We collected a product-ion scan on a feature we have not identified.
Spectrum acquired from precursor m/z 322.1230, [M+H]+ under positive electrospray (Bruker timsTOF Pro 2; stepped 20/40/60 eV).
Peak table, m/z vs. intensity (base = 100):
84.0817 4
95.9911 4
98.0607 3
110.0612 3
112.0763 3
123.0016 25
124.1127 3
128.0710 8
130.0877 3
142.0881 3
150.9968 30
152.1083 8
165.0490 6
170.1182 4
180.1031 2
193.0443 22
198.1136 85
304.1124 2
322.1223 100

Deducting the [M+H]+ adduct from the precursor gives 322.1230 - 1.0073 = 321.1157 Da.
Formula: C15H19N3O3S, +3.1 ppm, RDBE 8 (one of 52 candidates at 10 ppm).
The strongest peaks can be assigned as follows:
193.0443 C9H9N2OS+, loss of C6H11NO2
170.1182 C9H16NO2+, loss of C6H4N2OS
165.0490 C8H9N2S+, loss of C7H11NO3
152.1083 C9H14NO+, loss of C6H6N2O2S
150.9968 C6H3N2OS+, loss of C9H17NO2
130.0877 C6H12NO2+, loss of C9H8N2OS
128.0710 C6H10NO2+, loss of C9H10N2OS
123.0016 C5H3N2S+, loss of C10H17NO3
84.0817 C5H10N+, loss of C10H10N2O3S; tetrahydropyridinium (piperidine type)
Assign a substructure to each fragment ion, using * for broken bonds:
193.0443 *CCCc1nc(-c2cccs2)no1
170.1182 *CCCN1CCCC(C(=O)O)C1
152.1083 *CCCN1CCCC(C(*)=O)C1
150.9968 *c1nc(-c2cccs2)no1
Solution: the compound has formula C15H19N3O3S and SMILES O=C(O)C1CCCN(CCCc2nc(-c3cccs3)no2)C1.
